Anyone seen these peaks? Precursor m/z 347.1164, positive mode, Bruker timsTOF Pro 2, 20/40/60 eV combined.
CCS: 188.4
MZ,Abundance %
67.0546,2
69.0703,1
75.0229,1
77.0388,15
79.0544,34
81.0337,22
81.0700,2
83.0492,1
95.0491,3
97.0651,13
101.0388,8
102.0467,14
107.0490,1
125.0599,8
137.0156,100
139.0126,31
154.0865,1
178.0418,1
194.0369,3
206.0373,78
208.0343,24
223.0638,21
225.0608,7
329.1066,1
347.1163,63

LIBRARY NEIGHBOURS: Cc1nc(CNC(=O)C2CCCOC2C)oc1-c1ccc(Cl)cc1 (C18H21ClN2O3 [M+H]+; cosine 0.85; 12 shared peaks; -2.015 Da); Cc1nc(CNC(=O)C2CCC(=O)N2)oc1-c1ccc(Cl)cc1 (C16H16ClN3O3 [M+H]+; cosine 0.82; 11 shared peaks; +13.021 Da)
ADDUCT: [M+H]+
CANDIDATE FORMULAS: C14H20FN2O5P (-0.8 ppm), C18H19ClN2O3 (+2.0 ppm), C8H17ClF2N8O3 (+3.2 ppm), C12H20F2O9 (+4.6 ppm), C10H24FN4O2PS2 (+8.4 ppm); 92 CHNOPSFCl formulas within 10 ppm
FORMULA: C18H19ClN2O3
FRAGMENTS: 206.0373 C11H9ClNO+; 81.0337 C5H5O+; 79.0544 C6H7+
DIAGNOSTIC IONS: 77.0388 = phenyl
SMILES: Cc1nc(CNC(=O)C2CC3CCC2O3)oc1-c1ccc(Cl)cc1
NAME: N-{[5-(4-chlorophenyl)-4-methyl-1,3-oxazol-2-yl]methyl}-7-oxabicyclo[2.2.1]heptane-2-carboxamide
